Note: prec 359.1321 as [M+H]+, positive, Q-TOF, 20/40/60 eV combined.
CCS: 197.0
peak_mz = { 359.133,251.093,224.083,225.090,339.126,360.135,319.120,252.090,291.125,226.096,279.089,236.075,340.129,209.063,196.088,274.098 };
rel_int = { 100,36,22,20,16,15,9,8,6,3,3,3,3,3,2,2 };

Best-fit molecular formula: C18H16F2N4O2
Neutral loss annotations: FH (hydrogen fluoride) to 339.126
Which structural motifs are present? amide, benzene ring, pyridine, imidazole
Which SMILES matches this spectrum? Cn1c(=O)[nH]c2ncc(-c3cccc(C(=O)NC4(C(F)F)CC4)c3)cc21
